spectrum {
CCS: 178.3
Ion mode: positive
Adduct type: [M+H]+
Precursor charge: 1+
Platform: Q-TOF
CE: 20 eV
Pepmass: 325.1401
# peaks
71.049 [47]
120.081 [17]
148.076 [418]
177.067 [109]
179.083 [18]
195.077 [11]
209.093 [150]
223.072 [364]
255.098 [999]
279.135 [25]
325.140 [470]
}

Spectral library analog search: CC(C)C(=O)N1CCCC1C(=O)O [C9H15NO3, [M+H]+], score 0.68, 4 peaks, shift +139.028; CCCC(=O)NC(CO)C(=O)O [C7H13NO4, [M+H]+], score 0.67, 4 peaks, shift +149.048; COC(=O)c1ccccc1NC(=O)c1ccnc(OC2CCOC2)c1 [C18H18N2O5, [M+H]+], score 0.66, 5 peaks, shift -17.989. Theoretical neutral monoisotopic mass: 324.1321. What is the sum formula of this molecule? C15H20N2O6. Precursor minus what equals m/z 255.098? C4H6O. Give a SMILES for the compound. COCCC(NC(=O)c1ccnc(OC2CCOC2)c1)C(=O)O. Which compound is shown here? 4-methoxy-2-{[2-(oxolan-3-yloxy)pyridin-4-yl]formamido}butanoic acid.
